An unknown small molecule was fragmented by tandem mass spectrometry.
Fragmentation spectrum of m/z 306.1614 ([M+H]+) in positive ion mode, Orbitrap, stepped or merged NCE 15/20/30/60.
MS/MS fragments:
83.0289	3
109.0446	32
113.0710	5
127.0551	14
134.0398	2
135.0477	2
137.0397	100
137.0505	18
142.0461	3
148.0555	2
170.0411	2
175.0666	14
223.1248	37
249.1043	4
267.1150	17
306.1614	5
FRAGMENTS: 223.1248 C12H16FN2O+; 137.0397 C8H6FO+; 109.0446 C7H6F+
FORMULA: C16H20FN3O2
RDBE: 8
SMILES: Cc1ccc(C(=O)N2CCN(C(=O)NC3CC3)CC2)cc1F
